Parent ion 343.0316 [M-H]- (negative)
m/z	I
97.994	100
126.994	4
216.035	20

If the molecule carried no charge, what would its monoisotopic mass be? 344.0386. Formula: C17H13ClN2O2S. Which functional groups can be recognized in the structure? amide; benzene ring; thiazole; aryl chloride. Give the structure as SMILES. O=C(Nc1nccs1)c1ccc(COc2ccc(Cl)cc2)cc1. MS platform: Orbitrap ID-X. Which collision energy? NCE 45.
